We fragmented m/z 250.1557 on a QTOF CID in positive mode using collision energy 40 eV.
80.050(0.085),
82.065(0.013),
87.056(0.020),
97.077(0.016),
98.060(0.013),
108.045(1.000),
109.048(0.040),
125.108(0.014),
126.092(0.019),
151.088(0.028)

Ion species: [M+H]+. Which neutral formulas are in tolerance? C13H19N3O2 (+2.8 ppm), C11H24NO3P (-3.8 ppm), C12H24ClNO2 (-4.5 ppm), C8H20ClN7 (+6.2 ppm); 5 CHNOPSFCl formulas within 10 ppm. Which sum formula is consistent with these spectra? C13H19N3O2. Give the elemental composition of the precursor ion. C13H20N3O2+. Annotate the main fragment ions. 108.045 C6H6NO+; 80.050 C5H6N+. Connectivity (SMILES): Cn1cccc1C(=O)NCCNC(=O)C1CCC1.
